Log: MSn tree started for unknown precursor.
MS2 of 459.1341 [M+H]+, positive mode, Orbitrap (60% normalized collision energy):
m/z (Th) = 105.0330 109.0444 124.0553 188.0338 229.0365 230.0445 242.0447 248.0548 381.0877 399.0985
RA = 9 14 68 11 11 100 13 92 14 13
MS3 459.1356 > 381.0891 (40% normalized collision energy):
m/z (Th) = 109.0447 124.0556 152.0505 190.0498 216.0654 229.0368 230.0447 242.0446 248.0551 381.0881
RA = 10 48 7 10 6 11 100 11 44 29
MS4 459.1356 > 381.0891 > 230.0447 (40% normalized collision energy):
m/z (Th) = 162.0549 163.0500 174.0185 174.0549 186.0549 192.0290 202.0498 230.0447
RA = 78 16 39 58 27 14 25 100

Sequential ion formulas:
C26H20FN2O5+ -(C6H6)-> C20H14FN2O5+ -(C8H6FNO)-> C12H8NO4+
Formula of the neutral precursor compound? C26H19FN2O5
Structure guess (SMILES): c1cccc(C(=O)c2cn(CC(=O)Nc3ccc(F)cc3)c3cc4c(cc3c2=O)OCCO4)c1
